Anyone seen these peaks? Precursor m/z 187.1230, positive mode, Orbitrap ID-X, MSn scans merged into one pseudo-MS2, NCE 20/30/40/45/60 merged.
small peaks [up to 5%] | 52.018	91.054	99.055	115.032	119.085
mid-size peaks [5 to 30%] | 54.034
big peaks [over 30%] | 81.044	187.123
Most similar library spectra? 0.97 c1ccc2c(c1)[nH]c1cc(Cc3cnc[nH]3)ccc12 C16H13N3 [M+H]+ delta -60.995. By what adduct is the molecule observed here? [M+H]+. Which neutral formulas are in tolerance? C12H14N2 (+0.1 ppm). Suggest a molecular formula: C12H14N2. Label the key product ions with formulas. 81.044 C4H5N2+. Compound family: Benzene and substituted derivatives / Xylenes. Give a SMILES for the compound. Cc1cccc(Cc2cnc[nH]2)c1C. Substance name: Detomidine.
